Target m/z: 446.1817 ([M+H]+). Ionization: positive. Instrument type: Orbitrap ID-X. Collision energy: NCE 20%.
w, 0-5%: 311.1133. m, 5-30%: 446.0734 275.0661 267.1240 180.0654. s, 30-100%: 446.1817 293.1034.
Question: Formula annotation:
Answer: C24H23N5O4
Question: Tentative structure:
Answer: COc1cc(NC(=O)N2CCc3c(nc4cc(-c5ccccc5)[nH]n4c3=O)C2)cc(OC)c1
